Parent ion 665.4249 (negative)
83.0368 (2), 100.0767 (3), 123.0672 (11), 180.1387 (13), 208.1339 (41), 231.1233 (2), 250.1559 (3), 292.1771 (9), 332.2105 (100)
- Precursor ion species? [2M-H]-
- Assigned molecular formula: C17H27N5O2
- Annotate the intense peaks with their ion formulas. 332.2105 C17H26N5O2-, 292.1771 C14H22N5O2-, 208.1339 C12H18NO2-, 180.1387 C11H18NO-, 123.0672 C5H7N4-
- Substructures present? amide
- Any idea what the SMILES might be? CC(C)(C)C(=O)NC1CCC(C(=O)Nc2nncn2C2CC2)CC1
- Which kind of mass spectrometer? Bruker timsTOF Pro 2
- Energy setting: 60 eV
- CCS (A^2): 274.1
